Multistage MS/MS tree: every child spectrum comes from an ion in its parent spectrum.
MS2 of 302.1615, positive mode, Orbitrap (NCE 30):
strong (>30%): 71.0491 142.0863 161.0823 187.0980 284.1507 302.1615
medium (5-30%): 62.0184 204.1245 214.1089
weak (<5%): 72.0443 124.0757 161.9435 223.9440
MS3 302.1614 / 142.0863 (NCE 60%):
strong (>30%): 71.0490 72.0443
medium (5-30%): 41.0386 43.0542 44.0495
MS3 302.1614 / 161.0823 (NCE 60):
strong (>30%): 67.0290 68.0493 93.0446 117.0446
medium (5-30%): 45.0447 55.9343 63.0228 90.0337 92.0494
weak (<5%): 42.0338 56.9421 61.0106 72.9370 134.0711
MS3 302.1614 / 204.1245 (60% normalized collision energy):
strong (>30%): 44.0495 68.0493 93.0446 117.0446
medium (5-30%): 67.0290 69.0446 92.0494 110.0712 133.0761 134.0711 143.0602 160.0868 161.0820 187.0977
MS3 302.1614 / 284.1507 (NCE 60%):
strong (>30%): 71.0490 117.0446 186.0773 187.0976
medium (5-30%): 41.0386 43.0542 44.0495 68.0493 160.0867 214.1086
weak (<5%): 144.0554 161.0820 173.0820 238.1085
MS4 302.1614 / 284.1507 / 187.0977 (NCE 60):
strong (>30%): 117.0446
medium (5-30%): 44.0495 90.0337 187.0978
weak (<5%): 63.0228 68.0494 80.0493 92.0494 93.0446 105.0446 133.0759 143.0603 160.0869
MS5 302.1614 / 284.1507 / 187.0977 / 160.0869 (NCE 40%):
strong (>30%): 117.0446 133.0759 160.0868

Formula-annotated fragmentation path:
C15H20N5O2+, minus C8H8N4 gives C7H12NO2+
C15H20N5O2+, minus C7H11NO2 gives C8H9N4+
C15H20N5O2+, minus C5H6O2 gives C10H14N5+
C15H20N5O2+, minus H2O gives C15H18N5O+, minus C5H7NO gives C10H11N4+, minus CHN gives C9H10N3+
- The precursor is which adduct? [M+H]+
- What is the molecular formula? C15H19N5O2
- Structure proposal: O=C(NCCNc1cc(-n2cccc2)ncn1)C1CCCO1
